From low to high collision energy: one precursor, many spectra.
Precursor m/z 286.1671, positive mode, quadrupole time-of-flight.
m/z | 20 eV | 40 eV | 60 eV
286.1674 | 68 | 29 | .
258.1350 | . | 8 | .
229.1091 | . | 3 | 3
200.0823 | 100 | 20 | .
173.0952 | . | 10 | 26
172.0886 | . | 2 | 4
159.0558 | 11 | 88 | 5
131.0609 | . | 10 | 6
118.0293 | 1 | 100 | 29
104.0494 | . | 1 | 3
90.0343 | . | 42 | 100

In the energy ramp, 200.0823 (C11H10N3O+) starts as the base peak and 90.0343 (C6H4N+) ends as it.
Which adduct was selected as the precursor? [M+H]+
Which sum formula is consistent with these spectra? C15H19N5O
Give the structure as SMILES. O=C(c1ccc(-n2nc(C)nc2C)cc1)N1CCC(N)C1
What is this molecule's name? (3R)-1-[4-(3,5-dimethyl-1H-1,2,4-triazol-1-yl)benzoyl]pyrrolidin-3-amine
